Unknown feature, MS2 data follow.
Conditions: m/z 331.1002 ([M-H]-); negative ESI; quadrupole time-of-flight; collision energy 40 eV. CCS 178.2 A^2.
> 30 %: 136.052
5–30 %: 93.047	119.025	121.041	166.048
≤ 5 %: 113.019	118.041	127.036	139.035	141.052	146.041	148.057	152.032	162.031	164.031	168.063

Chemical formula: C16H14F2N4O2. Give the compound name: N-(6-carbamoylpyridin-3-yl)-5,7-difluoro-1,2,3,4-tetrahydroisoquinoline-2-carboxamide. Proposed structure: NC(=O)c1ccc(NC(=O)N2CCc3c(F)cc(F)cc3C2)cn1.
